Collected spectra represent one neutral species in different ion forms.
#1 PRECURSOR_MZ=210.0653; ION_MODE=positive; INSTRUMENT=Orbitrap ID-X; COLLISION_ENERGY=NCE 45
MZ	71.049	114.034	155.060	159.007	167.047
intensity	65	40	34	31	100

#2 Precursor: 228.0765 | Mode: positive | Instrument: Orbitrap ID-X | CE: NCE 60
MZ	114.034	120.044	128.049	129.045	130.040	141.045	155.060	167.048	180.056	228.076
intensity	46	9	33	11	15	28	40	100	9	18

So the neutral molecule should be 227.0686 from 210.0653 as [M+H-H2O]+, 227.0692 from 228.0765 as [M+H]+.
Formula: C12H9N3O2. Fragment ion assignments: from the [M+H]+ precursor, 180.056 C11H6N3+; 167.048 C10H5N3+; 155.060 C10H7N2+; 141.045 C9H5N2+. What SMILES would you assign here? Cc1cc(C(=O)O)nn1-c1cccc(C#N)c1. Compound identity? 1-(3-cyanophenyl)-5-methyl-1H-pyrazole-3-carboxylic acid.
